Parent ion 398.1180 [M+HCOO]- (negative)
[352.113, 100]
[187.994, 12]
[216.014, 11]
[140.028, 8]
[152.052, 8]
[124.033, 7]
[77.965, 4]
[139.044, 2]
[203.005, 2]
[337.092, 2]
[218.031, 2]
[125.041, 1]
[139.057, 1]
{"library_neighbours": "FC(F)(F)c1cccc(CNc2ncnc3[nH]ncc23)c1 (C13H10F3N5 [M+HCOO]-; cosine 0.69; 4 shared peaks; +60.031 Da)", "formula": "C16H20FN3O3S", "groups": "methoxy; sulfonamide; benzene ring; imidazole; aryl fluoride", "smiles": "COc1ccc(S(=O)(=O)NCC2CCc3nccn3C2)c(C)c1F", "instrument": "Bruker timsTOF Pro 2", "collision_energy": "stepped 20/40/60 eV"}
